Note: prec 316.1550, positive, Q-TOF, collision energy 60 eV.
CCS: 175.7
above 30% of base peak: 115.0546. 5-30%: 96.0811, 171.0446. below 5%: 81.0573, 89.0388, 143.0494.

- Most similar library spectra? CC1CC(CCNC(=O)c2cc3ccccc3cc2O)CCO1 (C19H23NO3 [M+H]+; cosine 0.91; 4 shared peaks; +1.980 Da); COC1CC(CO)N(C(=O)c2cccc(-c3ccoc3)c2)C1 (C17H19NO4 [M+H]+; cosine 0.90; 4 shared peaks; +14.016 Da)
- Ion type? [M+H]+
- Possible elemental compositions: C9H23FN5O4P (+1.8 ppm), C18H21NO4 (+2.1 ppm), C12H23F2NO6 (-5.1 ppm); 35 CHNOPSFCl formulas within 10 ppm
- Which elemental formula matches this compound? C18H21NO4
- Formula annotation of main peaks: 171.0446 C11H7O2+, 143.0494 C10H7O+, 115.0546 C9H7+, 96.0811 C6H10N+
- Can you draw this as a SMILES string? COCC1(O)CCN(C(=O)c2cc3ccccc3cc2O)CC1
